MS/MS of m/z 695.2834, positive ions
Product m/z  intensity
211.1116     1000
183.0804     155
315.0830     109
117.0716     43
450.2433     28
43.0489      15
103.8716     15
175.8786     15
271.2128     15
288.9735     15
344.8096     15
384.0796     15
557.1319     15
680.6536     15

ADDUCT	[2M+Na]+
FORMULA	C20H20N2O3
PRECURSOR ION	C40H40N4NaO6+
SMILES	C(=O)(NC(c1ccccc1)c1ccc(OCC)cc1)c1ocnc1C
INSTRUMENT	Bruker timsTOF Pro 2
COLLISION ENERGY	60 eV
CCS	262.2
